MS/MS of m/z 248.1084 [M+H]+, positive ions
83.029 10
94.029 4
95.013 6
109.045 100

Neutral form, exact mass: 247.1009. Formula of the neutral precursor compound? C14H14FNO2. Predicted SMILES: CCN(Cc1cccc(F)c1)C(=O)c1ccoc1. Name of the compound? N-ethyl-N-[(3-fluorophenyl)methyl]furan-3-carboxamide. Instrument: Bruker timsTOF Pro 2. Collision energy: 40 eV. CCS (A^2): 153.4.
